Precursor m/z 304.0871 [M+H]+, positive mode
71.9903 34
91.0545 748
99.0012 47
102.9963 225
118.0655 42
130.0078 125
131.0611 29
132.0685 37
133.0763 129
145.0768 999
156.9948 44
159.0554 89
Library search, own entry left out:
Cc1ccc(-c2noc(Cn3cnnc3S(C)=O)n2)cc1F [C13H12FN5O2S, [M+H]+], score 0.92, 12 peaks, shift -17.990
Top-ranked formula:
C13H13N5O2S
Report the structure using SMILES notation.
Cc1cccc(-c2noc(Cn3cnnc3S(C)=O)n2)c1
Assigned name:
5-[(3-methanesulfinyl-4H-1,2,4-triazol-4-yl)methyl]-3-(3-methylphenyl)-1,2,4-oxadiazole
MS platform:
Bruker timsTOF Pro 2
Which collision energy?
40 eV
Collision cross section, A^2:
177.8
